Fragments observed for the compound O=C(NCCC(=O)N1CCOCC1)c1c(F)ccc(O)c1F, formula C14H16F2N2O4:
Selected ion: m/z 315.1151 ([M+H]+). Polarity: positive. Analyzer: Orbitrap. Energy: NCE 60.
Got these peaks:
mz|INTENSITY|annotation
157.009|100|C7H3F2O2+
88.075|21|C4H10NO+
174.036|14|C7H6F2NO2+
55.018|8|C3H3O+
142.086|4|C7H12NO2+
70.028|4|C3H4NO+
114.055|4|C5H8NO2+
101.019|3|C5H3F2+
70.065|3|C4H8N+
